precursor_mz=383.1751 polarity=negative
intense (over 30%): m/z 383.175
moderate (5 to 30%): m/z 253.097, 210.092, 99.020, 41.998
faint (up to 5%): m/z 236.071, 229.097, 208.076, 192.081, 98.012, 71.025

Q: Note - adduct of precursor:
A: [M-H]-
Q: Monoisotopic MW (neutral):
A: 384.1838
Q: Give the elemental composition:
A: C25H24N2O2
Q: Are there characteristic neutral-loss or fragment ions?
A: 41.998 = cyanate
Q: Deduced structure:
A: O=C(CNC(=O)c1ccc(-c2ccccc2)cc1)NC1CCCc2ccccc21
Q: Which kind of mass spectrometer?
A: Orbitrap ID-X
Q: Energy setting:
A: merged NCE 20/45/60
